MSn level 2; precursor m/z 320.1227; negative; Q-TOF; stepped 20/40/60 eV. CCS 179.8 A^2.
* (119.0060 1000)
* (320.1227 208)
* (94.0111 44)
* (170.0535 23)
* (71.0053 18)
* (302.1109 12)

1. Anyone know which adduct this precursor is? [M-H]-
2. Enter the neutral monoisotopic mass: 321.1289
3. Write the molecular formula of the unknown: C16H17F2N3O2
4. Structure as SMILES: Cc1cc(C)cc(C(=O)NC2(c3noc(C(F)F)n3)CCC2)c1
